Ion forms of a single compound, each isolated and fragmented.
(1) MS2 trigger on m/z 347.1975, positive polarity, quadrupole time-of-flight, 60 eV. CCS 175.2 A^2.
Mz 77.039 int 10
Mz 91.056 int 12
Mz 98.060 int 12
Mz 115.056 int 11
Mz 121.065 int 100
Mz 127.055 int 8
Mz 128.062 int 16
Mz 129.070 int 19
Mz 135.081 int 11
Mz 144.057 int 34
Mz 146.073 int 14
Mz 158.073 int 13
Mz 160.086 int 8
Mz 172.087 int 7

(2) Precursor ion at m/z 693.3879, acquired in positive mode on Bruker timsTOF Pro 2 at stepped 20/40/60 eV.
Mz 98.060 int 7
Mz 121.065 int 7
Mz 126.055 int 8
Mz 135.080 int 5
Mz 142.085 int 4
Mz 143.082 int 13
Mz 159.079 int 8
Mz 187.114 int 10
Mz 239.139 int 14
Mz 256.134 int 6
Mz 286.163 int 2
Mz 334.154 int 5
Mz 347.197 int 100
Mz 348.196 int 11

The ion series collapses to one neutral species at 346.1902 from 347.1975 as [M+H]+, 346.1903 from 693.3879 as [2M+H]+.
Question: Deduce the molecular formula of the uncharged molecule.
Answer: C19H26N2O4
Question: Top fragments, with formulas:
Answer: from the [2M+H]+ precursor, 347.197 C19H27N2O4+; 239.139 C12H19N2O3+; 159.079 C11H11O+; 143.082 C6H11N2O2+; 126.055 C6H8NO2+
Question: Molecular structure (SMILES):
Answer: COc1ccc(C2(CNC(=O)C3CC(=O)N(C)C3)CCOCC2)cc1
